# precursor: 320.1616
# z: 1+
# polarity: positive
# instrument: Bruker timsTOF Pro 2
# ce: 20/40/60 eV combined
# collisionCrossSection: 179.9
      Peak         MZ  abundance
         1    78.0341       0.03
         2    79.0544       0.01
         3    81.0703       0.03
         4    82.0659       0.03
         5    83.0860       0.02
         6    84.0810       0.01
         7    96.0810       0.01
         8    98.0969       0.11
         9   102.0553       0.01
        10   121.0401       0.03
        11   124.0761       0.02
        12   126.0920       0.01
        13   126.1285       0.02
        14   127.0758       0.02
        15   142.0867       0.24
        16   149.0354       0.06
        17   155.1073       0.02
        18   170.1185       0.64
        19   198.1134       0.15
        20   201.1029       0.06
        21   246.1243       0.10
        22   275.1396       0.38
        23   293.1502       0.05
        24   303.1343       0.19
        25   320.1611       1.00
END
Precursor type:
[M+H]+
Give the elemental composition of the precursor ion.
C16H22N3O4+
What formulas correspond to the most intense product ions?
303.1343 C16H19N2O4+, 275.1396 C15H19N2O3+, 246.1243 C13H16N3O2+, 198.1134 C10H16NO3+, 170.1185 C9H16NO2+, 149.0354 C7H5N2O2+, 142.0867 C7H12NO2+, 98.0969 C6H12N+
Formula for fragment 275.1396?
C15H19N2O3+
Neutral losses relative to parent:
H3N (ammonia) to 303.1343; CH3NO (formamide (or NH3 + CO)) to 275.1396; C3H6O2 (C3H6O2 (methyl acetate or propionic acid)) to 246.1243
Assigned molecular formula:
C16H21N3O4
What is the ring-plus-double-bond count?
8
Predicted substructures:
ester, amide, pyridine, piperidine
Annotation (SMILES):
O(CC)C(=O)C1(C)CCN(C(=O)c2ccc(C(N)=O)nc2)CC1
